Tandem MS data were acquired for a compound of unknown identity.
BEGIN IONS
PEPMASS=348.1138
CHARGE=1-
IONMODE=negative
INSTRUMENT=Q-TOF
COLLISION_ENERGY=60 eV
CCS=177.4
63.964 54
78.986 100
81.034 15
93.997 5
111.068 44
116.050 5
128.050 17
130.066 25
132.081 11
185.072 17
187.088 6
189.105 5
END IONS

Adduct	[M-H]-
Neutral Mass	349.1209
Precursor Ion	C15H18N5O3S-
Fragments	187.088 C11H11N2O-, 185.072 C11H9N2O-, 132.081 C9H10N-, 130.066 C9H8N-, 111.068 C4H7N4-, 81.034 C5H5O-, 78.986 CH3O2S-, 63.964 O2S-
Formula	C15H19N5O3S
Rdbe	9
Groups	amide, sulfonamide, benzene ring
Smiles	CN(Cc1nnc[nH]1)C(=O)C1Cc2ccccc2CN1S(C)(=O)=O
Name	2-methanesulfonyl-N-methyl-N-[(4H-1,2,4-triazol-3-yl)methyl]-1,2,3,4-tetrahydroisoquinoline-3-carboxamide
